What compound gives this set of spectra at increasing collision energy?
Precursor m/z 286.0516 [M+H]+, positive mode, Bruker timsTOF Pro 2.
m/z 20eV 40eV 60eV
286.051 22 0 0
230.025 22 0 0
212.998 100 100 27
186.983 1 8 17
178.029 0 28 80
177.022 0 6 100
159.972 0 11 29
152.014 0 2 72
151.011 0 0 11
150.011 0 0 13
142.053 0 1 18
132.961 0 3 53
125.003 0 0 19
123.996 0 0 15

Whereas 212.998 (C9H7Cl2N2+) is the most intense fragment under gentle conditions, 177.022 (C9H6ClN2+) prevails under harsh ones.
formula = C12H13Cl2N3O
smiles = O=C(CC)NC(C)c1nc2cc(Cl)c(Cl)cc2[nH]1
